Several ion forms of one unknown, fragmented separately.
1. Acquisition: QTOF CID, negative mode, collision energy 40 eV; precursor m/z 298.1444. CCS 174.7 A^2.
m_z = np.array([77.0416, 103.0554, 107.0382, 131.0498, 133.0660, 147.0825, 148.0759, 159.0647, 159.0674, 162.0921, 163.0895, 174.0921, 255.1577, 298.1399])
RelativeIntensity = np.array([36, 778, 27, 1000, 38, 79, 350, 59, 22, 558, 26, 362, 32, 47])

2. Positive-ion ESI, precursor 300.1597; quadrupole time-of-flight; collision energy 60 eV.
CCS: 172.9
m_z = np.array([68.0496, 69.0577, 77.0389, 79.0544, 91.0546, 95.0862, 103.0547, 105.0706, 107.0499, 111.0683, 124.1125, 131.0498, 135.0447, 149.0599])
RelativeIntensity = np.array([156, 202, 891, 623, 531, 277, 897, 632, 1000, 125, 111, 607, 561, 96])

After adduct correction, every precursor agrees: 299.1517 from 298.1444 as [M-H]-; 299.1524 from 300.1597 as [M+H]+.
Q: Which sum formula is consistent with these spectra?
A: C18H21NO3
Q: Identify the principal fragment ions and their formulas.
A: from the [M-H]- precursor, 174.0921 C11H12NO-, 162.0921 C10H12NO-, 148.0759 C9H10NO-, 131.0498 C9H7O-, 103.0554 C8H7-
Q: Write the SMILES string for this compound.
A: O=C(O)c1ccc(CCC(=O)N2CC3CC=CCC3C2)cc1
